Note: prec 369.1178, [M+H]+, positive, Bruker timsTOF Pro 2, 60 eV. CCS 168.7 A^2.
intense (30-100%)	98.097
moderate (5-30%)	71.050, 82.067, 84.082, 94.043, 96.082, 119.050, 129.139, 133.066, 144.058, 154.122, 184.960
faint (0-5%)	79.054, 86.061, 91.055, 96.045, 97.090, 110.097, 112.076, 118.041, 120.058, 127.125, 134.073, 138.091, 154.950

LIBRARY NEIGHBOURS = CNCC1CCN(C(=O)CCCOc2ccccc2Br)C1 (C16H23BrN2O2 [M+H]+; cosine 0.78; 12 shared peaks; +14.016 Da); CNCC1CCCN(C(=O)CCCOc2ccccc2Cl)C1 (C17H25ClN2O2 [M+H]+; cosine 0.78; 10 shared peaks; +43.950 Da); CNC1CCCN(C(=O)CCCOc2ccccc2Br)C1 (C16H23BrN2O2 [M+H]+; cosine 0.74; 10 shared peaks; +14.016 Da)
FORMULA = C17H25BrN2O2
PRECURSOR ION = C17H26BrN2O2+
DIAGNOSTIC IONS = 84.082 = tetrahydropyridinium (piperidine type)
GROUPS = amide, secondary amine, benzene ring, piperidine, aryl bromide
SMILES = CNCC1CCCN(C(=O)CCCOc2ccccc2Br)C1
